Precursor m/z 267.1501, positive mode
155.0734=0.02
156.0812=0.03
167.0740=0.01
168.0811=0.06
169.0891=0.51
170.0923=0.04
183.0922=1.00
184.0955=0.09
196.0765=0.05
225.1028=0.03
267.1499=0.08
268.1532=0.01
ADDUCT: [M+H]+
FORMULA: C17H18N2O
FRAGMENTS: 225.1028 C14H13N2O+, 196.0765 C13H10NO+, 183.0922 C12H11N2+, 169.0891 C12H11N+, 168.0811 C12H10N+, 156.0812 C11H10N+
SMILES: c1cncc(-c2ccc(CNC(=O)CCC=C)cc2)c1
INSTRUMENT: Bruker timsTOF Pro 2
COLLISION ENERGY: 40 eV
CCS: 176.4
